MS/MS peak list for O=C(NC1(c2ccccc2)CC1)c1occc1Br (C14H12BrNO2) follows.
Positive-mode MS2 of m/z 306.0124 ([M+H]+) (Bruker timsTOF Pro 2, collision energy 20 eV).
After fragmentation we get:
**tall (over 30%)** 172.924 [C5H2BrO2+]
**medium (5 to 30%)** 117.070 [C9H9+]	135.081	306.013 [C14H13BrNO2+]
**short (up to 5%)** 104.050 [C7H6N+]	160.077 [C10H10NO+]	171.940 [C5H3BrNO+]	189.951 [C5H5BrNO2+]	204.969
CCS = 157.1
